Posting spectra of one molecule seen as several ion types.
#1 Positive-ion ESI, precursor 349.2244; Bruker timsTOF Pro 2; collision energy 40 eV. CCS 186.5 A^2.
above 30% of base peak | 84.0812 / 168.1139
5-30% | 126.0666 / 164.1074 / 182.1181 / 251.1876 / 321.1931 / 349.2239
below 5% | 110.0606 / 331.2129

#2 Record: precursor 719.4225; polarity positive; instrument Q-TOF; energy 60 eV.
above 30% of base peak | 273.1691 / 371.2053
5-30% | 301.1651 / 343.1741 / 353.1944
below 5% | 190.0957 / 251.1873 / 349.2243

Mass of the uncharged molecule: 348.2171 from 349.2244 as [M+H]+; 348.2166 from 719.4225 as [2M+Na]+.
Give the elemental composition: C18H28N4O3. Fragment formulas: from the [M+H]+ precursor, 321.1931 C16H25N4O3+; 251.1876 C13H23N4O+; 168.1139 C8H14N3O+; 164.1074 C10H14NO+; 84.0812 C5H10N+. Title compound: 2-[1-(1-hydroxycyclobutanecarbonyl)piperidin-3-yl]-5-[methyl(propan-2-yl)amino]-2,3-dihydropyridazin-3-one. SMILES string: CC(C)N(C)c1cnn(C2CCCN(C(=O)C3(O)CCC3)C2)c(=O)c1.
